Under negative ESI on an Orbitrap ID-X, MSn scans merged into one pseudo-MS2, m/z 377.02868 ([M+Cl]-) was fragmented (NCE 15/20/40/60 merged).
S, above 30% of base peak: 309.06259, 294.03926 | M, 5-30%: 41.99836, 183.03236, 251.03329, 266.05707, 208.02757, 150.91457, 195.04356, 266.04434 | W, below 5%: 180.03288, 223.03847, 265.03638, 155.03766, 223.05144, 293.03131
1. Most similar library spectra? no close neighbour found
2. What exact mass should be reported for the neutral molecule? 342.0594
3. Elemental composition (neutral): C18H15ClN2OS
4. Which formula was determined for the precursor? C18H15Cl2N2OS-
5. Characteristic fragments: 41.99836 = cyanate
6. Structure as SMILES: Cc1nc(-c2cccc(NC(=O)Cc3ccc(Cl)cc3)c2)cs1
